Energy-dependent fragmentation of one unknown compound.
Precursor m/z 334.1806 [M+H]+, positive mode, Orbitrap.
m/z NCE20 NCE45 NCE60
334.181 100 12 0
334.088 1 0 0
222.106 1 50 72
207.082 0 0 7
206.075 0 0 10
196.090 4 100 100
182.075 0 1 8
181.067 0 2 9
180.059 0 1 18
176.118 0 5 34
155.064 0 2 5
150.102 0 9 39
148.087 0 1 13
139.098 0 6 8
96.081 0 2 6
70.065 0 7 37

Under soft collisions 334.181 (C15H24N7S+) leads; under hard collisions 196.090 (C9H14N3S+) leads.
Fragments	222.106 C11H16N3S+, 206.075 C10H12N3S+, 196.090 C9H14N3S+, 180.059 C8H10N3S+, 176.118 C10H14N3+, 150.102 C8H12N3+, 148.087 C8H10N3+, 70.065 C4H8N+
Formula	C15H23N7S
Smiles	CCc1cc(N2CCN(CCn3nccn3)CC2)nc(SC)n1
Name	4-ethyl-2-(methylsulfanyl)-6-{4-[2-(2H-1,2,3-triazol-2-yl)ethyl]piperazin-1-yl}pyrimidine
